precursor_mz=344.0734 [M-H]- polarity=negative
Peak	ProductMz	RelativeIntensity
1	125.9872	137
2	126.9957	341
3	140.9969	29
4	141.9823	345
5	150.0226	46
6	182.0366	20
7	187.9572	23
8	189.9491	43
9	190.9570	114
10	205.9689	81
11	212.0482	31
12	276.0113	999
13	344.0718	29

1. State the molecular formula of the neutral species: C15H20ClNO4S
2. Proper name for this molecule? 5-chloro-2-(2-cyclopropylethoxy)-N-(oxolan-3-yl)benzene-1-sulfonamide
3. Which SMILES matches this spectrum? O=S(=O)(NC1CCOC1)c1cc(Cl)ccc1OCCC1CC1
4. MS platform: Bruker timsTOF Pro 2
5. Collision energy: 40 eV
6. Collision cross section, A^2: 177.5
